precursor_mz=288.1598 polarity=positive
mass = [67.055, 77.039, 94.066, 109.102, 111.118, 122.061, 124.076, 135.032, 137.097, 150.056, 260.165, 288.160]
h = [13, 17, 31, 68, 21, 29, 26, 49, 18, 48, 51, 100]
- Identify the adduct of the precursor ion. [M+H]+
- Candidate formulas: C17H21NO3 (+1.3 ppm), C12H24F3NOS (-1.9 ppm), C15H23F2NS (+2.1 ppm), C7H22FN7O2S (-5.0 ppm); 16 CHNOPSFCl formulas within 10 ppm
- From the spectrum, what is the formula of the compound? C17H21NO3
- Formula, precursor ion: C17H22NO3+
- Inferred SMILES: COc1ccccc1N1C(=O)C2CCC(C)(C1=O)C2(C)C
- Instrument: Bruker timsTOF Pro 2
- Collision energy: stepped 20/40/60 eV
- CCS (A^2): 161.0
